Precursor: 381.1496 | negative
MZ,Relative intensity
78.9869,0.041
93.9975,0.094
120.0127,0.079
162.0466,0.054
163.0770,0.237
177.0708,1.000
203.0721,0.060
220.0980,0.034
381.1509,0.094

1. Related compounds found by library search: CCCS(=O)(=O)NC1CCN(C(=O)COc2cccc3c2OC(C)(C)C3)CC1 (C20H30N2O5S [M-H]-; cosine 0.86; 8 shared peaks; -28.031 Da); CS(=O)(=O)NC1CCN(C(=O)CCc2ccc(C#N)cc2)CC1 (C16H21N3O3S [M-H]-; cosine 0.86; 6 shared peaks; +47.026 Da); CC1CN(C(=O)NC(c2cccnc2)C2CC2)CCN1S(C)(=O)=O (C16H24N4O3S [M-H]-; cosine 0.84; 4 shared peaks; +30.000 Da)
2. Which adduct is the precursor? [M-H]-
3. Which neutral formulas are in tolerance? C18H32ClFOS2 (+0.4 ppm), C18H26N2O5S (+1.7 ppm), C13H27ClN6O3S (+3.9 ppm), C16H20F6N4 (-6.1 ppm), C18H27ClN4OS (-6.6 ppm); 103 CHNOPSFCl formulas within 10 ppm
4. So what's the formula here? C18H26N2O5S
5. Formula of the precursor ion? C18H25N2O5S-
6. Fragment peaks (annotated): 220.0980 C12H14NO3-; 203.0721 C12H11O3-; 163.0770 C10H11O2-; 162.0466 C5H10N2O2S-; 120.0127 C3H6NO2S-; 93.9975 CH4NO2S-; 78.9869 CH3O2S-
7. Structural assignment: N1(C(=O)COc2cccc3c2OC(C)(C)C3)CCC(NS(C)(=O)=O)CC1
8. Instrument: Bruker timsTOF Pro 2
9. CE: 40 eV
10. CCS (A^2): 192.1
